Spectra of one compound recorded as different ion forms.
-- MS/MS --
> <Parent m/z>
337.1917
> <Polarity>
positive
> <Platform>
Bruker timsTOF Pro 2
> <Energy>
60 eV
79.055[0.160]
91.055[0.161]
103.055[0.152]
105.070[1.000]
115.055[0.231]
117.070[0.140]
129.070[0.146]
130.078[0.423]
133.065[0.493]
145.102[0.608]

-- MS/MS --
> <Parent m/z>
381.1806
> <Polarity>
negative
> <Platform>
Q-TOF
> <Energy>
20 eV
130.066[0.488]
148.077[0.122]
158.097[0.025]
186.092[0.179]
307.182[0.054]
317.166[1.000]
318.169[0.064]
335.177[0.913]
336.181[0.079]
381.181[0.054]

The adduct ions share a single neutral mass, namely 336.1844 from 337.1917 as [M+H]+; 336.1824 from 381.1806 as [M+HCOO]-.
FORMULA: C21H24N2O2
FRAGMENTS: from the [M+H]+ precursor, 145.102 C11H13+; 133.065 C9H9O+; 130.078 C10H10+; 115.055 C9H7+; 105.070 C8H9+
SMILES: Cc1ccc2c(c1)C(NC(=O)NC1c3ccccc3CC1O)CCC2
